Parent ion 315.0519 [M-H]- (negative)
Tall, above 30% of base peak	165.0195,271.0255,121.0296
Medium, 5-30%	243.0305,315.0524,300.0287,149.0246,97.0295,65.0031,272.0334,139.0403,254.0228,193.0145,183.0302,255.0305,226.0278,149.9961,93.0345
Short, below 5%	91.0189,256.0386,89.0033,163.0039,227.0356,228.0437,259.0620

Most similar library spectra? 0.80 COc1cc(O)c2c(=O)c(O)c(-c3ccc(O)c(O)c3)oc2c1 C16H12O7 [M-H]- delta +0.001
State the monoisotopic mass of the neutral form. 316.0583
Formula: C16H12O7
Which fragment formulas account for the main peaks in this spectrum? 300.0287 C15H8O7-; 272.0334 C14H8O6-; 271.0255 C14H7O6-; 165.0195 C8H5O4-; 149.0246 C8H5O3-
Which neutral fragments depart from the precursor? CH3 (a methyl radical) to 300.0287
Compound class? Phenylpropanoids and polyketides > Flavonoids
What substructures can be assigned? phenol, methoxy, benzene ring
Tentative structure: COc1cc(O)cc2oc(-c3ccc(O)c(O)c3)c(O)c(=O)c12
Name: Azaleatin
Which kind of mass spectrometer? Orbitrap ID-X
CE: NCE 45
